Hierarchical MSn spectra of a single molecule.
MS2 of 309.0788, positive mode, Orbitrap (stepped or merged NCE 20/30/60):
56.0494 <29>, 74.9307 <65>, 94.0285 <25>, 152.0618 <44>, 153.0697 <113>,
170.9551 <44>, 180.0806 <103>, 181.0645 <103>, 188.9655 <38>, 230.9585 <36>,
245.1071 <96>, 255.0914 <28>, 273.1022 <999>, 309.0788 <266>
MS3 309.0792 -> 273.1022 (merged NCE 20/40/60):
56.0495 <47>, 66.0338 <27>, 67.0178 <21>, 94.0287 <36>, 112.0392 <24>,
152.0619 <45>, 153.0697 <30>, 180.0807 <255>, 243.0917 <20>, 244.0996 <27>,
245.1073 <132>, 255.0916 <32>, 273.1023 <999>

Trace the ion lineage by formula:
C18H14ClN2O+ -(ClH)-> C18H13N2O+
Precursor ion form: [M+H]+
Elemental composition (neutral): C18H13ClN2O
Output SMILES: O=C(Nc1cccnc1Cl)c1ccc(-c2ccccc2)cc1
Molecule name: N-(2-chloro-3-pyridinyl)[1,1'-biphenyl]-4-carboxamide
